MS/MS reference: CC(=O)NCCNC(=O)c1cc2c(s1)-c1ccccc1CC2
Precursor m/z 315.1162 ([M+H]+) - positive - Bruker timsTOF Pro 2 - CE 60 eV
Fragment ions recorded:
BEGIN PEAKS
115.0546: 163
141.0704: 999
151.0544: 26
152.0626: 408
184.0345: 203
185.0417: 149
213.0371: 135
END PEAKS
CCS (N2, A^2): 176.4
